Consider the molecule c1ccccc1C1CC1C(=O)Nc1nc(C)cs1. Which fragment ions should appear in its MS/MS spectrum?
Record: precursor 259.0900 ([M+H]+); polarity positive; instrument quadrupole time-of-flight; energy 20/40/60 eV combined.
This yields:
strong (>30%): 115.033 127.055 145.066
medium (5-30%): 91.055 115.055 117.071 259.091
CCS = 163.8
